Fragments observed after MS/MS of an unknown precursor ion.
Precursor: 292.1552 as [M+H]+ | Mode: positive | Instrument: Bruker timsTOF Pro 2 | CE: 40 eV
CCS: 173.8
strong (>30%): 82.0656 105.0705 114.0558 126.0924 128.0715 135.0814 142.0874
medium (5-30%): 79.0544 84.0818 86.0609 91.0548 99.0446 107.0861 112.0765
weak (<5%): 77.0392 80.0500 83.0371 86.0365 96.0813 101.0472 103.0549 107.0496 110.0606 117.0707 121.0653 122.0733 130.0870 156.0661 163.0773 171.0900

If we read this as [M+H]+, the neutral should be 292.1552 - 1.0073 = 291.1479 Da.
Got 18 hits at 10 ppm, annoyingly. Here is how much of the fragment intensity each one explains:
C9H21N7O2S +0.6 ppm, 95%
C16H21NO4 +3.0 ppm, 97%
C10H22N5O3P +6.5 ppm, 95%
C9H18FN7O3 +8.3 ppm, 95%
The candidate C16H21NO4 wins on explained fragment intensity; error +3.0 ppm, RDBE 7.
Diagnostic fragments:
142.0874 C7H12NO2+, loss of C9H10O2
135.0814 C9H11O+, loss of C7H11NO3
128.0715 C6H10NO2+, loss of C10H12O2
126.0924 C7H12NO+, loss of C9H10O3
114.0558 C5H8NO2+, loss of C11H14O2
107.0861 C8H11+, loss of C8H11NO4
105.0705 C8H9+, loss of C8H13NO4
84.0818 C5H10N+, loss of C11H12O4; tetrahydropyridinium (piperidine type)
82.0656 C5H8N+, loss of C11H14O4
These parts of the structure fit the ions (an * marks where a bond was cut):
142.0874 *OCC(=O)N1CCC(*)CC1
135.0814 *COc1cc(C)ccc1C
128.0715 *N1CCC(C(=O)O)CC1
126.0924 *CC(=O)N1CCC(*)CC1
Solution: 1-[2-(2,5-dimethylphenoxy)acetyl]piperidine-4-carboxylic acid (C16H21NO4), SMILES C(Oc1cc(C)ccc1C)C(=O)N1CCC(C(=O)O)CC1.
Isomeric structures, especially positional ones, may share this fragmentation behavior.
